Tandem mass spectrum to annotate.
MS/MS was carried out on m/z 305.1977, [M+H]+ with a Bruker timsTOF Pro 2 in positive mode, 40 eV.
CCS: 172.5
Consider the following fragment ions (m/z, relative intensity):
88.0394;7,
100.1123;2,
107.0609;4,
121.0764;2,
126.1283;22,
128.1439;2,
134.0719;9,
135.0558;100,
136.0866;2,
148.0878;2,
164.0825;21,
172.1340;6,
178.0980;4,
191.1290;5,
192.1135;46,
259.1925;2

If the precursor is [M+H]+, then M = 305.1977 - 1.0073 = 304.1904 Da.
The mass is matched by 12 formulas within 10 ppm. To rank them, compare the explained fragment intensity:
C16H24N4O2 +1.6 ppm, 100%
C11H25ClN8 +4.4 ppm, 64%
C14H29N2O3P -3.8 ppm, 53%
C14H23F3N4 +9.7 ppm, 44%
C9H21FN10O +6.7 ppm, 41%
Fragment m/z 259.1925 (C15H23N4+) is derivable from C16H24N4O2 only; C11H25ClN8 lacks the atoms for it.
Formula C16H24N4O2 matches the most product ion signal (+1.6 ppm, 7 rings plus double bonds).
My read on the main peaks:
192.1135 C10H14N3O+, loss of C6H11NO
191.1290 C10H15N4+, loss of C6H10O2
178.0980 C9H12N3O+, loss of C7H13NO
164.0825 C8H10N3O+, loss of C8H15NO
135.0558 C7H7N2O+, loss of C9H18N2O
134.0719 C7H8N3+, loss of C9H17NO2
126.1283 C8H16N+, loss of C8H9N3O2
107.0609 C6H7N2+, loss of C10H18N2O2
Q: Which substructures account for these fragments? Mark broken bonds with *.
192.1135 *CCCN(*)C(=O)c1c[nH]c(C2CC2)n1
178.0980 *CCN(*)C(=O)c1c[nH]c(C2CC2)n1
164.0825 *CN(*)C(=O)c1c[nH]c(C2CC2)n1
135.0558 *C(=O)c1c[nH]c(C2CC2)n1
Compound: 4-(2-cyclopropyl-1H-imidazole-4-carbonyl)-3-(2-methylpropyl)-1,4-diazepan-2-one. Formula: C16H24N4O2. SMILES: CC(C)CC1C(=O)NCCCN1C(=O)c1c[nH]c(C2CC2)n1.
